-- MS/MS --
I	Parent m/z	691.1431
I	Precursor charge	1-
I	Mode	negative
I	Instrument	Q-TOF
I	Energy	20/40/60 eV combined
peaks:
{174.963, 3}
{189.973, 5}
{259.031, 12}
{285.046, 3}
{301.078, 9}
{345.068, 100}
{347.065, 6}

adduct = [2M-H]-
formula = C14H19ClN2O4S
precursor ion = C28H37Cl2N4O8S2-
smiles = C(CC(=O)O)CN1CCN(S(=O)(=O)c2ccc(Cl)cc2)CC1
